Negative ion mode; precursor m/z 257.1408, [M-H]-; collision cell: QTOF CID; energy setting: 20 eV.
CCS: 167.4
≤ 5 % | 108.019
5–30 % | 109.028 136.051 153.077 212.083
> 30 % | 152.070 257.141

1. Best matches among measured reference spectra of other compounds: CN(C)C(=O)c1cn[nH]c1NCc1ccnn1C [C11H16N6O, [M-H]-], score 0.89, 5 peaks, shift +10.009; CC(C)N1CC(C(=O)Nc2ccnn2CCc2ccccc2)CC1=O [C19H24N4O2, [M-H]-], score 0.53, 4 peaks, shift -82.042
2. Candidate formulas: C14H18N4O (+0.1 ppm), C6H20ClFN8 (-1.1 ppm), C14H26S2 (+1.9 ppm), C13H23ClN2O (-7.0 ppm); 10 CHNOPSFCl formulas within 10 ppm
3. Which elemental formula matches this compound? C14H18N4O
4. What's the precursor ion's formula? C14H17N4O-
5. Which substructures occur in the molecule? amide, benzene ring, pyrazole
6. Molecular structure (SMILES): Cc1ccccc1CNc1[nH]ncc1C(=O)N(C)C
